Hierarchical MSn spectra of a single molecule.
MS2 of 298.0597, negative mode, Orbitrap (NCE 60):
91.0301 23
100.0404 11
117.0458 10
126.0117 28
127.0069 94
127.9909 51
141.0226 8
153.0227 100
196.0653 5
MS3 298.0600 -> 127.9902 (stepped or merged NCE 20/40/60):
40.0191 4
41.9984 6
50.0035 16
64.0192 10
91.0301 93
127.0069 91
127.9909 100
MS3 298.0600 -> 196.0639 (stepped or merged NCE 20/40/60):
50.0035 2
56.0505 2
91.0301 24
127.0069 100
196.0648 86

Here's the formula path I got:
C12H13ClN3O4- -(C7H10N2O3)-> C5H3ClNO-
C12H13ClN3O4- -(C3H2O4)-> C9H11ClN3-
The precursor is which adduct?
[M-H]-
What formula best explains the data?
C12H14ClN3O4
Enter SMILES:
O=C(O)c1cnc(N2CCN(C(=O)CO)CC2)c(Cl)c1
